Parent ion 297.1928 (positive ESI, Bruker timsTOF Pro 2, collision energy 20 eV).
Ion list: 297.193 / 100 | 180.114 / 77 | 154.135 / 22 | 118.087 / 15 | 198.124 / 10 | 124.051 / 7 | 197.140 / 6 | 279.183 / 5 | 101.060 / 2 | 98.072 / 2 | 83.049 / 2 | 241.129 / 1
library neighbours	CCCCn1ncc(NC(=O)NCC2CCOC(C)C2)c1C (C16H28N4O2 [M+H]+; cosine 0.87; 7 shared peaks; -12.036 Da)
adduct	[M+H]+
formula	C14H24N4O3
precursor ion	C14H25N4O3+
fragments	197.140 C9H17N4O+, 180.114 C9H14N3O+, 154.135 C8H16N3+, 124.051 C5H6N3O+, 118.087 C5H12NO2+
groups	alcohol; urea; pyrazole
smiles	CCC(C)n1nc(NC(=O)NC2(CO)CCOC2)cc1C
name	3-[1-(butan-2-yl)-5-methyl-1H-pyrazol-3-yl]-1-[3-(hydroxymethyl)oxolan-3-yl]urea
